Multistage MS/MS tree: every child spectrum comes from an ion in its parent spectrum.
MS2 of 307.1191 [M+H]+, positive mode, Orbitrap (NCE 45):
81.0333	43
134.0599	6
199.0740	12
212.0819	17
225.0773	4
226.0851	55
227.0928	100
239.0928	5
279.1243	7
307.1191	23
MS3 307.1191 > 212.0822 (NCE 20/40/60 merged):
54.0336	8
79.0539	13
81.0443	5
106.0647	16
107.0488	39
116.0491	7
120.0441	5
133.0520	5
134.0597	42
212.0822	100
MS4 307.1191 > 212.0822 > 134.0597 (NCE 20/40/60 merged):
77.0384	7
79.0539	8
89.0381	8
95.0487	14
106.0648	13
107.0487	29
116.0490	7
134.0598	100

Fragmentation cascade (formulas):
C17H15N4O2+ -(C5H5NO)-> C12H10N3O+
Anyone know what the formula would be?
C17H14N4O2
Predicted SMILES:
Oc1ccc(-c2cnc3ccc(NCc4ccco4)nn23)cc1
Compound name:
IRAK inhibitor 2
